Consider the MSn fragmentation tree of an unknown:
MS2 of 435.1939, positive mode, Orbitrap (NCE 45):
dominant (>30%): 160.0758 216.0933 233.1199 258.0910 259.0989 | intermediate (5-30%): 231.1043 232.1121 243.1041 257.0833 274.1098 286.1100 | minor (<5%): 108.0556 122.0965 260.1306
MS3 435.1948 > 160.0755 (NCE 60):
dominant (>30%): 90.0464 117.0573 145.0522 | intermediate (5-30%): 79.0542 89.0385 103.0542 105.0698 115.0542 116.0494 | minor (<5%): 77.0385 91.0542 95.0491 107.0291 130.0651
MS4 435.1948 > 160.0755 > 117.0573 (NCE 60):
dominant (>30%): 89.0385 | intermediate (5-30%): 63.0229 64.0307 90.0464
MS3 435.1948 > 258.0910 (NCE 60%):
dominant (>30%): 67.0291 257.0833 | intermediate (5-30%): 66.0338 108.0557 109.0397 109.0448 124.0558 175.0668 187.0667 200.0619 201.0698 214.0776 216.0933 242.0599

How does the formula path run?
C23H24FN6O2+ -(C13H14FN5O)-> C10H10NO+ -(C2H3O)-> C8H7N+
adduct: [M+H]+
formula: C23H23FN6O2
smiles: CCc1ccc(NC(=O)Cn2nc3cc(C)nc(Nc4ccc(F)c(C)c4)n3c2=O)cc1
